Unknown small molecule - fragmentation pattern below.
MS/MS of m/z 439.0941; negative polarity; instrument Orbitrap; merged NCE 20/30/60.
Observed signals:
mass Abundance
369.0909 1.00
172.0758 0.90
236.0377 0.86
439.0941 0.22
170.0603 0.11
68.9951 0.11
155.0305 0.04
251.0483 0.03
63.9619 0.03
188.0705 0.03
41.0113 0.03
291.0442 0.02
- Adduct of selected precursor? [M-H]-
- State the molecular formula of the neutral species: C20H19F3N2O4S
- Tentative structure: O=C1CCc2cc(S(=O)(=O)NCC(O)(c3ccccc3)C(F)(F)F)cc3c2N1CC3
